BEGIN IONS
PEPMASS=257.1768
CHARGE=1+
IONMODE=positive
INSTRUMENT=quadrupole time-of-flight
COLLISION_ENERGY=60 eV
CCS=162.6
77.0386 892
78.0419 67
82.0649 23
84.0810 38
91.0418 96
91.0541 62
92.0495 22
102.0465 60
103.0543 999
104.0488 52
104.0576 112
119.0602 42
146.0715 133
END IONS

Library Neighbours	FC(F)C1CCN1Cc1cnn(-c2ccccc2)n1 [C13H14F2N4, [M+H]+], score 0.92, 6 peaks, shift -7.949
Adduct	[M+H]+
Formula	C15H20N4
Precursor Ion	C15H21N4+
Fragments	146.0715 C8H8N3+, 84.0810 C5H10N+, 77.0386 C6H5+
Diagnostic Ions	77.0386 = phenyl
Rdbe	8
Smiles	CCN(Cc1ncn(-c2ccccc2)n1)CC1CC1
